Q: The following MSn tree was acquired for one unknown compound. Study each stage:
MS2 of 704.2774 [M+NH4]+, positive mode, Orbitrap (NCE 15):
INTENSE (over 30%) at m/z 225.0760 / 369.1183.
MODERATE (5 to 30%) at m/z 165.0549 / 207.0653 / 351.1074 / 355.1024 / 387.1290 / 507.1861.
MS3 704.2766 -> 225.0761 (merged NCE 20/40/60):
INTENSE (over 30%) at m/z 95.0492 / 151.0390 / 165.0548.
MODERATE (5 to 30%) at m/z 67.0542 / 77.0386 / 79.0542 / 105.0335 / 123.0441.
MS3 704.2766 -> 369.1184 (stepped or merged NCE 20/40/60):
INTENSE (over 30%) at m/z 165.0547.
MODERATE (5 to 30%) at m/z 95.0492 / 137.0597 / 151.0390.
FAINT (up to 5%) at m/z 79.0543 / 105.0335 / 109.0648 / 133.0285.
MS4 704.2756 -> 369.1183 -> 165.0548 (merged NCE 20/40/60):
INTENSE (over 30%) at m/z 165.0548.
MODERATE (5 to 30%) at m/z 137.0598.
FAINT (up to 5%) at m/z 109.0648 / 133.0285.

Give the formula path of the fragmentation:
C31H46NO17+ -(C20H33NO12)-> C11H13O5+
C31H46NO17+ -(C14H25NO8)-> C17H21O9+ -(C8H12O6)-> C9H9O3+
Deduce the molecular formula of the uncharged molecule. C31H42O17. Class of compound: Lipids and lipid-like molecules > Saccharolipids. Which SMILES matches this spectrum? C1(OC2OC(CO)C(O)C(O)C2O)OC=C(C(=O)OC)C(CC(=O)OCC2OC(OCCc3ccc(O)cc3)C(O)C(O)C2O)C1=CC. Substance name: Nuezhenide.
